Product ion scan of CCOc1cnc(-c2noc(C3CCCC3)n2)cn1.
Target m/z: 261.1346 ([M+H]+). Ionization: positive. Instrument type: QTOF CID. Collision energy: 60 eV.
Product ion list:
```
- 69.070 | 100.0 [C5H9+]
- 92.025 | 14.5
- 95.025 | 7.1 [C4H3N2O+]
- 67.055 | 6.8 [C5H7+]
- 68.014 | 6.1
- 137.046 | 5.1 [C5H5N4O+]
- 119.037 | 4.1 [C5H3N4+]
- 82.040 | 3.5
```
